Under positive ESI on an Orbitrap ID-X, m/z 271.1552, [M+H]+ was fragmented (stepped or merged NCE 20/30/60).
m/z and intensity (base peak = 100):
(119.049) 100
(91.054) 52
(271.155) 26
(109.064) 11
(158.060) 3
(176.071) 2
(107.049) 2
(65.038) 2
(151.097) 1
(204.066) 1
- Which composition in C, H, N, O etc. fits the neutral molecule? C15H18N4O
- Note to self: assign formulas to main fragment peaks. 119.049 C8H7O+; 91.054 C7H7+
- Which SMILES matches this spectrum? c1(C(=O)N2CCC(c3n[nH]c(C)n3)C2)ccccc1C
